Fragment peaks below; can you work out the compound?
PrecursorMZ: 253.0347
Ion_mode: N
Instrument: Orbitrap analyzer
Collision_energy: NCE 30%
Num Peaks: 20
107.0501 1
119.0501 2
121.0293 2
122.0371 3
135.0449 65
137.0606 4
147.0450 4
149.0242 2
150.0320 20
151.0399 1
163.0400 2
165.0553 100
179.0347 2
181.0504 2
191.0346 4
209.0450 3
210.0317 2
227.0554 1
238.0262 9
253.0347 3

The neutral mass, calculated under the [M-H]- assumption, is 253.0347 + 1.0073 = 254.0420 Da.
14 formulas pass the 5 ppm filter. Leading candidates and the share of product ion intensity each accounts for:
C9H12F2O4S -1.8 ppm, 90%
C11H10O7 -2.7 ppm, 95%
C12H11FO3S +2.7 ppm, 90%
C10H13F3S2 +3.5 ppm, 54%
C8H10F3N2O2P -4.8 ppm, 34%
C11H10O7 explains the most fragment signal, so it is taken as the formula (-2.7 ppm, 7 rings plus double bonds).
Formulas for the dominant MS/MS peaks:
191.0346 C10H7O4-, loss of CH2O3
165.0553 C9H9O3-, loss of C2O4
150.0320 C8H6O3-, loss of C3H3O4
137.0606 C8H9O2-, loss of C3O5
135.0449 C8H7O2-, loss of C3H2O5
How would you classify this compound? Benzene and substituted derivatives / Benzoic acids and derivatives
From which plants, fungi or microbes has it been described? Coccomyces strobi
Final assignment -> (+/-)-strobide B, C11H10O7, COc1c(C)c(O)c(C(=O)O)c2c1C(=O)OC2O
